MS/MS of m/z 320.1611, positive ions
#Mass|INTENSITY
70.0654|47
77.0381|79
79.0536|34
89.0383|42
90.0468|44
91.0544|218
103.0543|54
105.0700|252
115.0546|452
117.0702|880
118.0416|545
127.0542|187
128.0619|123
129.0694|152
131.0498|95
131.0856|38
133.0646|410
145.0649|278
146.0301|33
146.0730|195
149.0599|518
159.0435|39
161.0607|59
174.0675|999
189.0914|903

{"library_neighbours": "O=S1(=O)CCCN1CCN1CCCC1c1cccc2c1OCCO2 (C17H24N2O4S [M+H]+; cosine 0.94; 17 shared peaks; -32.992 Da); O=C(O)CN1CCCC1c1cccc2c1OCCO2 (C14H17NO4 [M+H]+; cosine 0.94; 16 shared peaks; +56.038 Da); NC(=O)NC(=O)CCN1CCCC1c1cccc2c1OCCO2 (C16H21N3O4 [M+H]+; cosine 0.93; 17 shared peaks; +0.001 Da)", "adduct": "[M+H]+", "candidate_formulas": "C16H21N3O4 (+1.9 ppm), C19H20F3N (-3.0 ppm), C14H18FN7O (-5.8 ppm); 30 CHNOPSFCl formulas within 10 ppm", "formula": "C16H21N3O4", "precursor_ion": "C16H22N3O4+", "diagnostic_ions": "91.0544 = benzyl/tropylium", "groups": "amide; urea; benzene ring; pyrrolidine", "smiles": "CC(NC(N)=O)C(=O)N1CCCC1c1cccc2c1OCCO2", "instrument": "Bruker timsTOF Pro 2", "collision_energy": "60 eV", "ccs": "171.2"}
